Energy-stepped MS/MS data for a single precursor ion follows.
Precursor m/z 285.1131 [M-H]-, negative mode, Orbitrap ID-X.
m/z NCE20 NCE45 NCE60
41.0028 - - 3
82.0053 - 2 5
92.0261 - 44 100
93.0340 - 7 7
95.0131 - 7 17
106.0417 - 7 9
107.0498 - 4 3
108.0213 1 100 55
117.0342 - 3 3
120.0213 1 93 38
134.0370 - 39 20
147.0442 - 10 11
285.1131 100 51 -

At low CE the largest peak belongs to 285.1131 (C17H17O4-); by high CE, 92.0261 (C6H4O-) is largest.
{"fragments": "147.0442 C9H7O2-; 134.0370 C8H6O2-; 120.0213 C7H4O2-; 92.0261 C6H4O-", "formula": "C17H18O4", "name": "Cochinchinenin A", "smiles": "COc1cccc(OC)c1CCC(=O)c1ccc(O)cc1"}
